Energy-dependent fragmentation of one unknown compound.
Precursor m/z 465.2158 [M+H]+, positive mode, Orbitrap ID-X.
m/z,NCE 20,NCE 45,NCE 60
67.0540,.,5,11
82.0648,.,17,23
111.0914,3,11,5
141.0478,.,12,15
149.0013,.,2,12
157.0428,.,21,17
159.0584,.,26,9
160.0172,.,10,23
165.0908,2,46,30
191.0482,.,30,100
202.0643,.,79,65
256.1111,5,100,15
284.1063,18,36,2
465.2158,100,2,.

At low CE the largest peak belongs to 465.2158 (C22H33N4O5S+); by high CE, 191.0482 (C6H11N2O3S+) is largest.
{"fragments": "284.1063 C12H18N3O3S+, 256.1111 C11H18N3O2S+, 202.0643 C7H12N3O2S+, 191.0482 C6H11N2O3S+, 165.0908 C10H13O2+, 160.0172 C4H6N3O2S+, 159.0584 C6H11N2OS+, 157.0428 C6H9N2OS+", "formula": "C22H32N4O5S", "smiles": "O(C)c1ccc(CCNC(=O)C2CCN(S(=O)(=O)c3cn(C(C)C)cn3)CC2)cc1OC", "name": "N-[2-(3,4-DIMETHOXYPHENYL)ETHYL]-1-{[1-(PROPAN-2-YL)-1H-IMIDAZOL-4-YL]SULFONYL}PIPERIDINE-4-CARBOXAMIDE"}
